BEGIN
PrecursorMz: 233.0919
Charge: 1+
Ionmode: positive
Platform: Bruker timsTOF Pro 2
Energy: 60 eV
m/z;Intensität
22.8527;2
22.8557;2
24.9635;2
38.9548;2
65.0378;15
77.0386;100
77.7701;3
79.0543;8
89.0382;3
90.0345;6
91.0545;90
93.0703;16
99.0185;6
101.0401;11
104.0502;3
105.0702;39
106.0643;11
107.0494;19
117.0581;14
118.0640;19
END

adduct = [M+H-CH3OH]+
fragments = 107.0494 C7H7O+; 105.0702 C8H9+; 93.0703 C7H9+; 91.0545 C7H7+; 77.0386 C6H5+
diagnostic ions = 77.0386 = phenyl
formula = C13H16N2O4
rdbe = 7
smiles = COCc1nn(CCOc2ccccc2C)c(=O)o1
name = 5-(methoxymethyl)-3-[2-(2-methylphenoxy)ethyl]-2,3-dihydro-1,3,4-oxadiazol-2-one
